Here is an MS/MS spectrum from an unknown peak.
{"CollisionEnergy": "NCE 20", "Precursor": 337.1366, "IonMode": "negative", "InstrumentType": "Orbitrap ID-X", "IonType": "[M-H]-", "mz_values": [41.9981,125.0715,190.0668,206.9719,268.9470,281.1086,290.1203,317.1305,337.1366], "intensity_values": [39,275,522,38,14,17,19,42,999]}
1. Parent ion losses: FH (hydrogen fluoride) to 317.1305
2. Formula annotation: C17H20F2N2O3
3. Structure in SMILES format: c1(F)cc(F)ccc1C1(C(=O)N2CCC(O)(C(N)=O)CC2)CCC1
